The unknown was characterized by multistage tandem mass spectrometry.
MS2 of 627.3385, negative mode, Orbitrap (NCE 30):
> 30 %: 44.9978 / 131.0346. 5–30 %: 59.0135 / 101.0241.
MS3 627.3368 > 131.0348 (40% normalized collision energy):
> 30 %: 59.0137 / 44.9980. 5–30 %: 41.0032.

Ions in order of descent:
C32H51O12- -(C27H44O8)-> C5H7O4-
1. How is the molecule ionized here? [M+HCOO]-
2. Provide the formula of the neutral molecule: C31H50O10
3. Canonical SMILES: C=CC1(C)C=C2CCC3C(C)(C)C(OC4OC(CO)C(O)C4O)CCC3(C)C2CC1OC1OC(C)C(O)C(O)C1O
